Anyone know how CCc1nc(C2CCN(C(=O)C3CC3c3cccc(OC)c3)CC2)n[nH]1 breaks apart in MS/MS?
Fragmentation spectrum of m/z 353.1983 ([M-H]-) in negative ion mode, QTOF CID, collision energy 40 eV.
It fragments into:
(132.0582,2%) (133.0661,7%) (135.0808,10%) (150.1038,27%) (159.0447,7%) (162.1034,13%) (177.1143,10%) (179.1303,100%) (353.1995,26%)
